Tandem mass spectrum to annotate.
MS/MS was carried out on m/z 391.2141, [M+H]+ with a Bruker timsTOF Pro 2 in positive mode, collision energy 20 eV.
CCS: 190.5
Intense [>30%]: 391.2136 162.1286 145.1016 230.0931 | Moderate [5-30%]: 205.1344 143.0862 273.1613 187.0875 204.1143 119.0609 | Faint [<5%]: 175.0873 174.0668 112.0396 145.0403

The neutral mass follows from [M+H]+ as 391.2141 - 1.0073 = 390.2068 Da.
10 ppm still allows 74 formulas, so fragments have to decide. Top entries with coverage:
C20H27FN4O3 +0.3 ppm, 100%
C10H25F3N10O3 +1.3 ppm, 93%
C23H26N4O2 +3.2 ppm, 100%
C13H24F2N10O2 +4.2 ppm, 93%
Result: C23H26N4O2 (+3.2 ppm, RDBE 13). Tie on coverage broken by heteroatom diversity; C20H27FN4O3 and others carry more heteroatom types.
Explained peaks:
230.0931 C12H12N3O2+, loss of C11H15N
205.1344 C12H17N2O+, loss of C11H10N2O
162.1286 C11H16N+, loss of C12H11N3O2
145.1016 C11H13+, loss of C12H14N4O2
143.0862 C11H11+, loss of C12H16N4O2
Our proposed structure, Cc1ccc(CC2CN(C(=O)NCC(C)c3nc(-c4ccccc4)no3)C2)cc1, matches the formula C23H26N4O2.
